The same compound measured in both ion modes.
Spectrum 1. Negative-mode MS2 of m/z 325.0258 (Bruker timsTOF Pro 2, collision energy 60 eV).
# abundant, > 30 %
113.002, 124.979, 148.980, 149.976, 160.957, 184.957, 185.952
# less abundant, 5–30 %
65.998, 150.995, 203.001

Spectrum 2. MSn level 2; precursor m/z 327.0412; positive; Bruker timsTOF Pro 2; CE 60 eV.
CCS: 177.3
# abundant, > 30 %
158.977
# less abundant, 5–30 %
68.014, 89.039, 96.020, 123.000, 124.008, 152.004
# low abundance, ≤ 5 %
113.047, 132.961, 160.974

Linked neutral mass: 326.0331 from 325.0258 as [M-H]-; 326.0339 from 327.0412 as [M+H]+
Which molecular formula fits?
C13H12Cl2N4O2
Give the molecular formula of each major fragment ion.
from the [M+H]+ precursor, 158.977 C7H5Cl2+; 124.008 C7H5Cl+; 123.000 C7H4Cl+; 96.020 C3H2N3O+; 68.014 C3H2NO+
Translate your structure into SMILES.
CCn1nncc1C(=O)NC1COc2c1ccc(Cl)c2Cl
